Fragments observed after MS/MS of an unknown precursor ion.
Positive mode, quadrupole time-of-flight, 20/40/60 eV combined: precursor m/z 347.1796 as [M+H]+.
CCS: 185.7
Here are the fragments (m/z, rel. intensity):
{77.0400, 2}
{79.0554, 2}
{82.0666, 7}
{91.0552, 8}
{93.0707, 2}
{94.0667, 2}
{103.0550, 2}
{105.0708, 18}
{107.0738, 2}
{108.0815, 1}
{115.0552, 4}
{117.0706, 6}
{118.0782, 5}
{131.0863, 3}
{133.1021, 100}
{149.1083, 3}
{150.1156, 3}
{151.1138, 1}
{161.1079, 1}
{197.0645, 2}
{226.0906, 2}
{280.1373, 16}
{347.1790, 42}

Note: [M+H]+ assumed; M = 347.1796 - 1.0073 = 346.1723 Da.
Taking C19H26N2O2S from the 56 candidates at 10 ppm (+2.4 ppm error, RDBE 8).
Formulas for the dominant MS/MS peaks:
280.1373 C15H22NO2S+, loss of C4H5N
133.1021 C10H13+, loss of C9H14N2O2S
105.0708 C8H9+, loss of C11H18N2O2S
91.0552 C7H7+, loss of C12H20N2O2S
82.0666 C5H8N+, loss of C14H19NO2S
Formula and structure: C19H26N2O2S; Cc1cc(C)c(C)c(S(=O)(=O)N2CCC(n3cccc3)CC2)c1C
